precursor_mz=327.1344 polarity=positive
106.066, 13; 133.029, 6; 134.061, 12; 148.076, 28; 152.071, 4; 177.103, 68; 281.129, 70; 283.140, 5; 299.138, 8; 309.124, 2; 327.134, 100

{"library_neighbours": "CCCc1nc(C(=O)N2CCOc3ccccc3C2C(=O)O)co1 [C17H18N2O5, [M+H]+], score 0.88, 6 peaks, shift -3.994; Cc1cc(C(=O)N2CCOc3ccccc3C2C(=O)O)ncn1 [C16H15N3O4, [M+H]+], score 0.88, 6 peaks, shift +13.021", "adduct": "[M+H]+", "candidate_formulas": "C18H18N2O4 (+1.4 ppm), C14H22F3O3P (+3.9 ppm), C10H23ClN6O2S (-6.3 ppm); 54 CHNOPSFCl formulas within 10 ppm", "formula": "C18H18N2O4", "fragments": "281.129 C17H17N2O2+; 177.103 C10H13N2O+; 148.076 C9H10NO+", "groups": "carboxylic acid, amide, benzene ring, pyridine", "smiles": "O=C(O)C1c2ccccc2OCCN1C(=O)c1cc(C)cc(C)n1", "name": "4-(4,6-dimethylpyridine-2-carbonyl)-2,3,4,5-tetrahydro-1,4-benzoxazepine-5-carboxylic acid", "instrument": "Bruker timsTOF Pro 2", "collision_energy": "20 eV", "ccs": "174.8"}
